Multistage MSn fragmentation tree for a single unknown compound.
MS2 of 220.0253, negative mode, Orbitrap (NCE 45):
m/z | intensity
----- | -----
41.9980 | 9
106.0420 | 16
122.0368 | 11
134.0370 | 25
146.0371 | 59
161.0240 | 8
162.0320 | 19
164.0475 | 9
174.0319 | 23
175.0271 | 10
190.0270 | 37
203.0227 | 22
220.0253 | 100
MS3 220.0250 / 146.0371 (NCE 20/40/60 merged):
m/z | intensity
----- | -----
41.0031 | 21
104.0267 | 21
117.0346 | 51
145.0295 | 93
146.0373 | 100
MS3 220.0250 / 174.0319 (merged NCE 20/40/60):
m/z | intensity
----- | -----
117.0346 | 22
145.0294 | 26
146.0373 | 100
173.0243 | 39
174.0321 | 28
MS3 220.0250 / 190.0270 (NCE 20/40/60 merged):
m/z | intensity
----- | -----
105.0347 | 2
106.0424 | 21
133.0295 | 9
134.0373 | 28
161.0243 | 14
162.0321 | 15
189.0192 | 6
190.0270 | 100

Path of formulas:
C10H6NO5-, minus CNO3 gives C9H6O2-
C10H6NO5-, minus NO2 gives C10H6O3-
C10H6NO5-, minus NO gives C10H6O4-
ADDUCT: [M-H]-
FORMULA: C10H7NO5
SMILES: c1cc2c(C)cc(=O)oc2c([N+](=O)[O-])c1O
